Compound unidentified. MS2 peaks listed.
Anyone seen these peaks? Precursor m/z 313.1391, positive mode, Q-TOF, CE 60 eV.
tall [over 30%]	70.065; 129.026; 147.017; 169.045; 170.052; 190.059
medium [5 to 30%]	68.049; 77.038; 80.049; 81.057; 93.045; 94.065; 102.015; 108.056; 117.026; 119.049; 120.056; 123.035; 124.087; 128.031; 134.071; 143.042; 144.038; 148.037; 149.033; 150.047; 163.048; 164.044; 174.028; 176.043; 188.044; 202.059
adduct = [M+H]+
formula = C13H15F3N6
smiles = CC(C)c1nnc2n1CCN(c1nccc(C(F)(F)F)n1)C2
